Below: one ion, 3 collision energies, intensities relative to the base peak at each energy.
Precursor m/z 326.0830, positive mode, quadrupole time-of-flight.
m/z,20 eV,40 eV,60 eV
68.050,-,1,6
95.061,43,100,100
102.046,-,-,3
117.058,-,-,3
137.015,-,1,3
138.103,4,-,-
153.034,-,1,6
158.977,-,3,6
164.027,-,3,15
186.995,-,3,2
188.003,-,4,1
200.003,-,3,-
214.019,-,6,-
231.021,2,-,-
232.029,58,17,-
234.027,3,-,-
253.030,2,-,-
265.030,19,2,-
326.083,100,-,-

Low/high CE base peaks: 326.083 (C15H18Cl2N3O+) / 95.061 (C5H7N2+).
Question: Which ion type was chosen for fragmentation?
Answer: [M+H]+
Question: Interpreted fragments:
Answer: 265.030 C13H11Cl2N2+; 232.029 C10H12Cl2NO+; 164.027 C9H7ClN+; 95.061 C5H7N2+
Question: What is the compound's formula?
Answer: C15H17Cl2N3O
Question: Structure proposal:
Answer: Cc1c[nH]nc1CN1CCOC(c2ccc(Cl)c(Cl)c2)C1
